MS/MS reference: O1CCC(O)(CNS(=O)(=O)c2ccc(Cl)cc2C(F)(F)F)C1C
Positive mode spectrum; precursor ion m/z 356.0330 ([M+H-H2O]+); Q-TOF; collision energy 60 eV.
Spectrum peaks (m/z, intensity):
intense (30-100%) | 178.987 [C7H3ClF3+]
moderate (5-30%) | 97.064 [C6H9O+], 175.983
CCS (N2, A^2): 167.4
